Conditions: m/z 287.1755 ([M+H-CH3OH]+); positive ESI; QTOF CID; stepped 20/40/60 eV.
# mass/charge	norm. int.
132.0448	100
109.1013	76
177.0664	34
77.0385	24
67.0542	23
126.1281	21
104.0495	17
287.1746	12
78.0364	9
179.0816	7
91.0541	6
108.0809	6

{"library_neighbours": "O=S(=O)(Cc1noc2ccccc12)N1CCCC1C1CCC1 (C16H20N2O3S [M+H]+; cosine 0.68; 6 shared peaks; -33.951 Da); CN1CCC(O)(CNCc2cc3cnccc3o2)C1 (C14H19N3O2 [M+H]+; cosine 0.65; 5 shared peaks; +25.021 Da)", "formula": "C18H26N2O3", "precursor_ion": "C17H23N2O2+", "smiles": "CCC1CCCC(NC(=O)C(=O)Nc2cccc(COC)c2)C1", "name": "N-(3-ethylcyclohexyl)-N'-[3-(methoxymethyl)phenyl]ethanediamide"}
